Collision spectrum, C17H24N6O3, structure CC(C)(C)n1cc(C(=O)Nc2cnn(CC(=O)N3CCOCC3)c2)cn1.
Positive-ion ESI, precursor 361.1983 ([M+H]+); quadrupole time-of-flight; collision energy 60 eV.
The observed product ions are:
95.024   100, 162.054   23, 100.076   13, 161.046   8, 190.073   8, 96.056   7, 135.043   5, 69.046   2, 134.059   2
Ion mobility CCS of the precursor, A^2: 201.6
